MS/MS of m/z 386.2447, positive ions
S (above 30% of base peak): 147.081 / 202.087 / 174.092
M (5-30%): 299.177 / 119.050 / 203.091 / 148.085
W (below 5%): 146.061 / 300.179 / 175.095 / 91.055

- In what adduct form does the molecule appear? [M+H]+
- Exact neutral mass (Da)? 385.2365
- Give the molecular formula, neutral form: C22H31N3O3
- What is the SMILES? CCOc1ccc(-c2nc(CN3CCC(CN4CCOCC4)CC3)co2)cc1
- Instrument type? Bruker timsTOF Pro 2
- CE: 40 eV
- Collision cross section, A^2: 196.6
